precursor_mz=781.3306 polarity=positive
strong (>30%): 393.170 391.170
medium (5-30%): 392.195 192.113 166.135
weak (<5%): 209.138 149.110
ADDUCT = [2M+H]+
FORMULA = C20H24ClFN4O
FRAGMENTS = 192.113 C10H14N3O+
SMILES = Cn1nccc1C1CCCN(C(=O)NCC2(c3ccc(F)cc3Cl)CC2)C1
INSTRUMENT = Bruker timsTOF Pro 2
COLLISION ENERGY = 40 eV
CCS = 265.4
